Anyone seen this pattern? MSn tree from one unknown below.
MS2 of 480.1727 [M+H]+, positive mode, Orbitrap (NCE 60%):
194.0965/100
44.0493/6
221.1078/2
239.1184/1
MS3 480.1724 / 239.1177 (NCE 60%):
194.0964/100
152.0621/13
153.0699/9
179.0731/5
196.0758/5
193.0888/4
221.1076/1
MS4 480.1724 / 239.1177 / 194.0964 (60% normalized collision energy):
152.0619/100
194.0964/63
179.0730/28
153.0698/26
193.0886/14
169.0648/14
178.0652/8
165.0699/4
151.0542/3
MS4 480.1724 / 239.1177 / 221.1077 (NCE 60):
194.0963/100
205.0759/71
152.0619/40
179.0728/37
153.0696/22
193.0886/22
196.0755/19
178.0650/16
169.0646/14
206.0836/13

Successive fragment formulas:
C26H24F2N3O4+, minus C11H9F2NO3 gives C15H15N2O+, minus CH3NO gives C14H12N+
C26H24F2N3O4+, minus C11H9F2NO3 gives C15H15N2O+, minus H2O gives C15H13N2+
What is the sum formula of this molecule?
C26H23F2N3O4
Identify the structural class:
Amino acids, peptides, and analogues
Molecular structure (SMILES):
CC(NC(=O)C(O)c1cc(F)cc(F)c1)C(=O)NC1C(=O)N(C)c2ccccc2-c2ccccc21
